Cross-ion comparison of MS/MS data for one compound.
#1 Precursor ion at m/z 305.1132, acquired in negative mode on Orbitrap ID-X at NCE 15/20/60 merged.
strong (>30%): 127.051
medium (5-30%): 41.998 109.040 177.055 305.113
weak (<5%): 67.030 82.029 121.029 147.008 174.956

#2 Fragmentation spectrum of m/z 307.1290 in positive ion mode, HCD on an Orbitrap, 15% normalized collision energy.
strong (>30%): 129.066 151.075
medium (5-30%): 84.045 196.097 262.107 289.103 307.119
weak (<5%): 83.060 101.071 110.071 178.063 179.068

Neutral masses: 306.1205 from 305.1132 as [M-H]-; 306.1217 from 307.1290 as [M+H]+.
Assigned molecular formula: C15H18N2O5. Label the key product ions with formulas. from the [M+H]+ precursor, 262.107 C14H16NO4+; 196.097 C10H14NO3+; 151.075 C9H11O2+; 129.066 C5H9N2O2+; 84.045 C4H6NO+. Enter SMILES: COc1ccc(CC(=O)NC2CCC(=O)NC2=O)cc1OC.
